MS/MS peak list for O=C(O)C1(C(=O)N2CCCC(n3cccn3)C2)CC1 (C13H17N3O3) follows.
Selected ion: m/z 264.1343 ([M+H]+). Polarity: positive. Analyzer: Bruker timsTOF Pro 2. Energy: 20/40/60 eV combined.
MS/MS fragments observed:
mz:84.0810 int:100, mz:95.0129 int:31, mz:97.0288 int:15, mz:110.0606 int:11, mz:113.0238 int:50, mz:142.0506 int:31, mz:178.0896 int:51, mz:196.0975 int:73
mz:220.1448 int:10, mz:246.1240 int:51, mz:264.1349 int:97
Ion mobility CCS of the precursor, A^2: 152.6
